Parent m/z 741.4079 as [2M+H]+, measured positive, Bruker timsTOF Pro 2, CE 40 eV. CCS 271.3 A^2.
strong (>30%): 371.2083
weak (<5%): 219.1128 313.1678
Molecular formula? C20H26N4O3. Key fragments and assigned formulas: 371.2083 C20H27N4O3+. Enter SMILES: C1C(C)OC(C)CN1c1ccc(C(=O)N2CCCC2c2cc(C)no2)cn1.
